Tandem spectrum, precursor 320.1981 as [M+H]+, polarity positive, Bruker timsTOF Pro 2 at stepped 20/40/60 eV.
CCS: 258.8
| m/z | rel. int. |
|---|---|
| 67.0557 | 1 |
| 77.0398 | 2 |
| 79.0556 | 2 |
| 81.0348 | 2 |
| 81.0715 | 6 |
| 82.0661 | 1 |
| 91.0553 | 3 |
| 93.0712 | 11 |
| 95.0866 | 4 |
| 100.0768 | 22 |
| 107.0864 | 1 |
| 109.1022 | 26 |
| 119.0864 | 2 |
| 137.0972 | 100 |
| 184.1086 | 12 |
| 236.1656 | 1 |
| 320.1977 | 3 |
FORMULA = C17H25N3O3
SMILES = C1(C)CCC(=CC(=O)N2CCOC(C)C2c2nc(C)no2)CC1
